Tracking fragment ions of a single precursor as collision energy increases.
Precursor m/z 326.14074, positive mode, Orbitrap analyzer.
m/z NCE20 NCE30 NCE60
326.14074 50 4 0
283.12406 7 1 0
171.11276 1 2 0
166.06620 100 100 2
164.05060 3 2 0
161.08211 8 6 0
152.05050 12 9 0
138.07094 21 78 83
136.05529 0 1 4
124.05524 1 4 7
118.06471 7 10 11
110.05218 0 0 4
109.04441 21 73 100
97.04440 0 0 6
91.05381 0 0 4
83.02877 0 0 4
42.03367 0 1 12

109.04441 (C7H6F+) becomes the base peak at high energy, while 166.06620 (C9H9FNO+) holds that role at low energy.
adduct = [M+H]+
fragments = 166.06620 C9H9FNO+; 152.05050 C8H7FNO+; 138.07094 C8H9FN+; 118.06471 C8H8N+; 109.04441 C7H6F+; 42.03367 C2H4N+
formula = C17H16FN5O
smiles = n1nn(CC(=O)N(C)c2ccc(F)cc2)nc1-c1ccc(C)cc1
